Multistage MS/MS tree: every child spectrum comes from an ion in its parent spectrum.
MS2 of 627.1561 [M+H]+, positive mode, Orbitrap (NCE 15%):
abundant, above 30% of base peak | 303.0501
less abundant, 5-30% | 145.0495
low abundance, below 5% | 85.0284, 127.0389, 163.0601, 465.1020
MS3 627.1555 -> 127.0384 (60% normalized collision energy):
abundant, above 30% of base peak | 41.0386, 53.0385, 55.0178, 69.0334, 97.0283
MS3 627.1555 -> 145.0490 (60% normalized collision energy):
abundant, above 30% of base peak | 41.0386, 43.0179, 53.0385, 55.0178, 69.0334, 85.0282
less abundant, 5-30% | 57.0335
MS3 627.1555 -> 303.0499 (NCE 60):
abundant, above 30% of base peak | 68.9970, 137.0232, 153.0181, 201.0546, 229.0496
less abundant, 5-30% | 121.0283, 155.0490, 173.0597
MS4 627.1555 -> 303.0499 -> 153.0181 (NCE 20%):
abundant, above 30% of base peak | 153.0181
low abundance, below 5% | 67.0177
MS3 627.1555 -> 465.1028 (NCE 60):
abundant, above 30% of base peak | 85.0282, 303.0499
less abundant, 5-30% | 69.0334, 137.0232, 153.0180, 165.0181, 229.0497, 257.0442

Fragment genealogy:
C27H31O17+ -(C21H24O14)-> C6H7O3+
C27H31O17+ -(C21H22O13)-> C6H9O4+
C27H31O17+ -(C12H20O10)-> C15H11O7+ -(C8H6O3)-> C7H5O4+
C27H31O17+ -(C6H10O5)-> C21H21O12+
FORMULA: C27H30O17
CLASS: Phenylpropanoids and polyketides / Flavonoids
NP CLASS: Shikimates and Phenylpropanoids / Flavonoids / Flavonols
SMILES: O=c1c(OC2OC(COC3OC(CO)C(O)C(O)C3O)C(O)C(O)C2O)c(-c2ccc(O)c(O)c2)oc2cc(O)cc(O)c12
NAME: Quercetin 3-gentiobioside
